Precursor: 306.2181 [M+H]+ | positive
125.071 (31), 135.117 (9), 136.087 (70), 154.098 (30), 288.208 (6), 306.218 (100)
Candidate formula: C17H27N3O2. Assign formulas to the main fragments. 154.098 C7H12N3O+; 136.087 C7H10N3+; 125.071 C6H9N2O+. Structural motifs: amide, alcohol, pyrazole. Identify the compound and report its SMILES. Cn1nccc1C1(O)CN(C(=O)CCCC2CCCCC2)C1. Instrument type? Orbitrap ID-X. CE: NCE 20%.
